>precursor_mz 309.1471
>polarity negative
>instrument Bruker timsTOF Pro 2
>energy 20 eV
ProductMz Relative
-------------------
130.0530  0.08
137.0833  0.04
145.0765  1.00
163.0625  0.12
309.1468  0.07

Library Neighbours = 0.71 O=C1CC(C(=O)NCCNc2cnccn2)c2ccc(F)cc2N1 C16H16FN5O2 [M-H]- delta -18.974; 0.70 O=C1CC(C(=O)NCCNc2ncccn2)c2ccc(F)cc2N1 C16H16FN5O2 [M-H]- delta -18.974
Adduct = [M-H]-
Candidate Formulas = C16H18N6O (+0.5 ppm), C20H22O3 (-8.1 ppm), C12H24ClFN4O2 (-9.0 ppm); 30 CHNOPSFCl formulas within 10 ppm
Formula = C16H18N6O
Groups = urea; benzene ring; indole
Smiles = c1cc2ccc(NC(=O)NC3CCc4ncnn4C3)cc2n1C
Name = 3-(1-methyl-1H-indol-6-yl)-1-{5H,6H,7H,8H-[1,2,4]triazolo[1,5-a]pyridin-6-yl}urea
